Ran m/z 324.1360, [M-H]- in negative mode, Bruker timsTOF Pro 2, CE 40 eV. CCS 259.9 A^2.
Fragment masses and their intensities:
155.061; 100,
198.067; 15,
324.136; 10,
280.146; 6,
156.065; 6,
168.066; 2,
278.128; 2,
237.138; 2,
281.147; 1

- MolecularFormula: C18H19N3O3
- Write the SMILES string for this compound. O=C(NC1CCCCC1C(=O)O)c1cnc(-c2ccccc2)nc1
